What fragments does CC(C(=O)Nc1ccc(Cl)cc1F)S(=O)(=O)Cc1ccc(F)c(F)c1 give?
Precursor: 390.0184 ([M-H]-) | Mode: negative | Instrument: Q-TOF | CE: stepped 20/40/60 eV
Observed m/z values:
63.963 ... 0.03 O2S-, 127.037 ... 0.23 C7H5F2-, 155.068 ... 1.00, 219.030 ... 0.11 C9H9F2O2S-, 278.020 ... 0.05, 306.051 ... 0.04, 370.013 ... 0.06 C16H11ClF2NO3S-, 390.019 ... 0.62 C16H12ClF3NO3S-
CCS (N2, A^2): 181.1
